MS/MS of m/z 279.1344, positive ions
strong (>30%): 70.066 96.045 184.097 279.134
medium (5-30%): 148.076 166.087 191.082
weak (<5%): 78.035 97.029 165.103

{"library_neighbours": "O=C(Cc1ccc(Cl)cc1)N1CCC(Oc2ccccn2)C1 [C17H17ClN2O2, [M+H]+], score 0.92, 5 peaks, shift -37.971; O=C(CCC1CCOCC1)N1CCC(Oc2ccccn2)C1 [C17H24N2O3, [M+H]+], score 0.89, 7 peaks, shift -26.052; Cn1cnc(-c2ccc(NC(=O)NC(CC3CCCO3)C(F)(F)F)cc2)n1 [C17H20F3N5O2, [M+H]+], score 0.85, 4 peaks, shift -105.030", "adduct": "[M+H]+", "formula": "C14H18N2O4", "fragments": "184.097 C9H14NO3+; 96.045 C5H6NO+; 70.066 C4H8N+", "name": "3-[3-(pyridin-2-yloxy)pyrrolidine-1-carbonyl]oxolan-3-ol", "smiles": "c1ccc(OC2CCN(C(=O)C3(O)CCOC3)C2)nc1", "instrument": "Bruker timsTOF Pro 2", "collision_energy": "20 eV", "ccs": "159.1"}
